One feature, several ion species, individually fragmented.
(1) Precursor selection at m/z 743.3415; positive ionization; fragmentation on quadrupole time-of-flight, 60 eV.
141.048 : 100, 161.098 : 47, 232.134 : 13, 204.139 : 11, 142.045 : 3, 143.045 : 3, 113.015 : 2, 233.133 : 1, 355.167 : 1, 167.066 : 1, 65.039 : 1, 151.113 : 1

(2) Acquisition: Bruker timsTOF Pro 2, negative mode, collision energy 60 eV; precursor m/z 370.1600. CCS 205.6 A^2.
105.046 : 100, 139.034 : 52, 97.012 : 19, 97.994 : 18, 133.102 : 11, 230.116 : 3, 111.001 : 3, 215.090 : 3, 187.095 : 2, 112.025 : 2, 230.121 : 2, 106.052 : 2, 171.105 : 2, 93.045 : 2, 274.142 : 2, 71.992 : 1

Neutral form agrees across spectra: 371.1671 from 743.3415 as [2M+H]+, 371.1673 from 370.1600 as [M-H]-.
Question: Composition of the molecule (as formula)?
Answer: C20H25N3O2S
Question: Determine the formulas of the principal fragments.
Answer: from the [M-H]- precursor, 139.034 C6H7N2S-, 133.102 C10H13-, 111.001 C4H3N2S-, 97.994 C3H2N2S-
Question: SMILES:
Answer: C(C)(NC(=O)c1ccc(C(C)(C)C)cc1)C(=O)Nc1nc(C2CC2)cs1
